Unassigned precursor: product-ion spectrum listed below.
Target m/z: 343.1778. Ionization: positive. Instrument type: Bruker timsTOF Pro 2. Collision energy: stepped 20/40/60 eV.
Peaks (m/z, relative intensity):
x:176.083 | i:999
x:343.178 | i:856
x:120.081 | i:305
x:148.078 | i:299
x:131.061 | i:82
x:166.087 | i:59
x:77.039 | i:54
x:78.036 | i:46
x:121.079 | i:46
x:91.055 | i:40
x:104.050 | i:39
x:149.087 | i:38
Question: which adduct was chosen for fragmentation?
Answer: [M+H]+
Question: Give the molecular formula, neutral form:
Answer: C18H22N4O3
Question: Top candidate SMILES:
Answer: COc1ccc(N(C)C(=O)c2ccc(N3CCCC3)nn2)cc1OC
